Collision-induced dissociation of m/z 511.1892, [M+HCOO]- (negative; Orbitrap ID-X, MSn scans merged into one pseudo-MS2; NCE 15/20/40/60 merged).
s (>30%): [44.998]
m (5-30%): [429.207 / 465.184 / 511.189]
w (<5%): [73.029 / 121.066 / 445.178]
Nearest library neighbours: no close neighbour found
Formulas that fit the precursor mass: C13H35ClN8O4S2 (-0.3 ppm), C25H33F2O2PS (+0.6 ppm), C16H28F2N8O4S (-2.6 ppm), C25H32ClFO5 (-2.6 ppm), C19H30ClF3N6S (+3.6 ppm); 124 CHNOPSFCl formulas within 5 ppm
Which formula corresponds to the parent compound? C25H32ClFO5
What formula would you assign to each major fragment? 465.184 C25H31ClFO5-; 445.178 C25H30ClO5-; 429.207 C25H30FO5-; 44.998 CHO2-
In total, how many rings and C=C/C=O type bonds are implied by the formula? 9
What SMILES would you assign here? CCC(=O)OC1(C(=O)CCl)C(C)CC2C3CCC4=CC(=O)C=CC4(C)C3(F)C(O)CC21C
Identified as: Clobetasol propionate
